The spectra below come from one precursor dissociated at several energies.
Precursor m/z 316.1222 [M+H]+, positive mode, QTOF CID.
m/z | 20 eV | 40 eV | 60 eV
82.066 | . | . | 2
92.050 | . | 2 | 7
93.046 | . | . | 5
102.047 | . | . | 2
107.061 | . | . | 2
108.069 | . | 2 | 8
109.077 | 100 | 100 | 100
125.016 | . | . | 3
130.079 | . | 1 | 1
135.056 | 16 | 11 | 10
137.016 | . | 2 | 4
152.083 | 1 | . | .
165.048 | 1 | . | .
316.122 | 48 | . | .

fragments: 135.056 C7H7N2O+, 109.077 C6H9N2+
formula: C17H18ClN3O
smiles: Cc1cnccc1NC(=O)NC1(c2ccc(Cl)cc2)CCC1
